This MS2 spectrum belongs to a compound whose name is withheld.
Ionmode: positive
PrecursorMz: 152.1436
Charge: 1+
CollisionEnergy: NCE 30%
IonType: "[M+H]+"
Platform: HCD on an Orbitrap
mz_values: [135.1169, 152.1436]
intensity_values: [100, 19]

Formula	C10H17N
Smiles	NC12CC3CC(CC(C3)C1)C2
Name	amantadine
